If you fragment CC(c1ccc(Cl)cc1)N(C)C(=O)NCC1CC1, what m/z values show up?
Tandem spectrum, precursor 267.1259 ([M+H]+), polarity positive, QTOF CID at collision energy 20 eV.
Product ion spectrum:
72.0804:168 75.0552:24 87.0551:78 103.0542:35 129.1026:999 139.0313:826 267.1267:144
